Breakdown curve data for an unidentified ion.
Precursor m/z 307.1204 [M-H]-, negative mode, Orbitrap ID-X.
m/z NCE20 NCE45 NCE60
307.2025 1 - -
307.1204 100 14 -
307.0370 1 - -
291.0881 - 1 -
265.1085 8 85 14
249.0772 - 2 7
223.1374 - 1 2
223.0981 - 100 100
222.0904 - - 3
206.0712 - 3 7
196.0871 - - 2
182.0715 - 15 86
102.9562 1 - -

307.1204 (C17H15N4O2-) is most intense at low collision energy but is overtaken by 223.0981 (C13H11N4-) at high collision energy.
FORMULA: C17H16N4O2
SMILES: CC(=O)Nc1cc(NC(C)=O)cc(-c2nc3ccccc3[nH]2)c1
